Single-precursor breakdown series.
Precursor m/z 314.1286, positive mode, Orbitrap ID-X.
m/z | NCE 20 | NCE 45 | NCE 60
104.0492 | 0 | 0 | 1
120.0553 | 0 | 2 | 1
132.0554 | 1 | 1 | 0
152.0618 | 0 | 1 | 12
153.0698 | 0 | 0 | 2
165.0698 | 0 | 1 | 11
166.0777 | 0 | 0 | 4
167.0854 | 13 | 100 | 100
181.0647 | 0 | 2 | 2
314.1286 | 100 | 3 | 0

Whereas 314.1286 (C20H16N3O+) is the most intense fragment under gentle conditions, 167.0854 (C13H11+) prevails under harsh ones.
Adduct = [M+H]+
Fragments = 167.0854 C13H11+; 165.0698 C13H9+; 152.0618 C12H8+
Formula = C20H15N3O
Smiles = O=C(Cn1nnc2ccccc21)c1ccc(-c2ccccc2)cc1
